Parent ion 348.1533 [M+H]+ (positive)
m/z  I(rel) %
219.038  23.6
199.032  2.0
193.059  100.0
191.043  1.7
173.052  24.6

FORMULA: C15H20F3N3O3
FRAGMENTS: 219.038 C8H6F3N2O2+, 193.059 C7H8F3N2O+, 173.052 C7H7F2N2O+
GROUPS: urea; pyridine; trifluoromethyl
SMILES: CC(NC(=O)Nc1cccn(CC(F)(F)F)c1=O)C1CCOCC1
INSTRUMENT: Bruker timsTOF Pro 2
COLLISION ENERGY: 40 eV
CCS: 177.9
